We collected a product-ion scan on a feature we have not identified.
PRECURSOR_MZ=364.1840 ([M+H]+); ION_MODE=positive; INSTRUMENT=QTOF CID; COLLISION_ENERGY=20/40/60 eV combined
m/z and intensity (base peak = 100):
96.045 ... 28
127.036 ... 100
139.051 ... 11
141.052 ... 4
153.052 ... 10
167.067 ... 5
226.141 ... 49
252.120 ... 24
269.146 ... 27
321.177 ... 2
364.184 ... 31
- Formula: C19H23F2N3O2
- Can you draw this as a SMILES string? Cc1ocnc1CNC(=O)N1CCC(CCc2ccc(F)cc2F)CC1
- Name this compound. 4-[2-(2,4-difluorophenyl)ethyl]-N-[(5-methyl-1,3-oxazol-4-yl)methyl]piperidine-1-carboxamide
